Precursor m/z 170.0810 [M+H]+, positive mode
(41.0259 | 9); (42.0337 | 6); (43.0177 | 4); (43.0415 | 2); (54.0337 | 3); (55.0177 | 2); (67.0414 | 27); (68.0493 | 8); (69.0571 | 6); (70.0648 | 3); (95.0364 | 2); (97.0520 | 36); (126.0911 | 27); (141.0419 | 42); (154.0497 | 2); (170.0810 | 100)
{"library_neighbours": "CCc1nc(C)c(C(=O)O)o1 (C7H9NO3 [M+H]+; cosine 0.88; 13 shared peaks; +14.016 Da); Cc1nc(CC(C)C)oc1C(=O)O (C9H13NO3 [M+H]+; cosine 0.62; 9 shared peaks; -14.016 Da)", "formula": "C8H11NO3", "precursor_ion": "C8H12NO3+", "fragments": "141.0419 C6H7NO3+; 126.0911 C7H12NO+; 97.0520 C5H7NO+; 68.0493 C4H6N+; 67.0414 C4H5N+", "smiles": "C(C)Cc1nc(C)c(C(=O)O)o1", "instrument": "Orbitrap ID-X, MSn scans merged into one pseudo-MS2", "collision_energy": "stepped or merged NCE 20/40/45/60"}
